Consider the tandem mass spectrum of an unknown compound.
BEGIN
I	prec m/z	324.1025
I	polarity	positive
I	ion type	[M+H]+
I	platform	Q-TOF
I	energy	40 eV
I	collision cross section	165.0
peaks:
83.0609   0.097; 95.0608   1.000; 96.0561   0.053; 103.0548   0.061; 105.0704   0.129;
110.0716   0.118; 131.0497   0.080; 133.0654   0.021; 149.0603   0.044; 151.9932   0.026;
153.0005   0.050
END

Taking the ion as [M+H]+, the neutral mass is 324.1025 - 1.0073 = 323.0952 Da.
Candidates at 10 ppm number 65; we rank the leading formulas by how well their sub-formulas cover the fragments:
C13H15FN5O2P +1.5 ppm, 100%
C14H17N3O4S +3.9 ppm, 100%
C14H18ClN5S -5.9 ppm, 100%
C14H17N3O4S or C14H18ClN5S? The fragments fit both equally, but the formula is C14H17N3O4S (+3.9 ppm, RDBE 8).
Interpreting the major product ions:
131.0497 C9H7O+, loss of C5H11N3O3S
110.0716 C5H8N3+, loss of C9H10O4S
105.0704 C8H9+, loss of C6H9N3O4S
103.0548 C8H7+, loss of C6H11N3O4S
96.0561 C4H6N3+, loss of C10H12O4S
95.0608 C5H7N2+, loss of C9H11NO4S
83.0609 C4H7N2+, loss of C10H11NO4S
Annotated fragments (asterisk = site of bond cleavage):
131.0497 *C(=O)c1ccc(CC)c(*)c1
110.0716 *NCc1cnn(C)c1
105.0704 *c1ccc(CC)c(*)c1
103.0548 *c1ccc(CC)c(*)c1
Compound: CCc1ccc(C(=O)O)cc1S(=O)(=O)NCc1cnn(C)c1; Formula: C14H17N3O4S
